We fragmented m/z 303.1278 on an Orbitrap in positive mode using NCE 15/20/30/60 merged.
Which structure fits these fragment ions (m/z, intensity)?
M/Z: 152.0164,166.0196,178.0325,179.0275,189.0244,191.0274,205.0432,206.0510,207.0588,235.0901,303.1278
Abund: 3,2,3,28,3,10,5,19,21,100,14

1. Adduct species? [M+H]+
2. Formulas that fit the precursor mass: C15H18N4OS (+1.3 ppm), C14H20ClFN2O2 (+2.6 ppm), C13H25Cl2FO2 (-3.4 ppm), C13H23N2O2PS (-4.2 ppm), C14H23ClN2OS (-4.8 ppm); 20 CHNOPSFCl formulas within 5 ppm
3. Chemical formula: C15H18N4OS
4. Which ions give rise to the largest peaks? 235.0901 C12H15N2OS+, 207.0588 C10H11N2OS+, 206.0510 C10H10N2OS+, 191.0274 C9H7N2OS+, 179.0275 C8H7N2OS+
5. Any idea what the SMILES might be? CCOc1cccc2sc(NCCCn3ccnc3)nc12
6. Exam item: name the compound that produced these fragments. N-(3-(1H-imidazol-1-yl)propyl)-4-ethoxybenzo[d]thiazol-2-amine
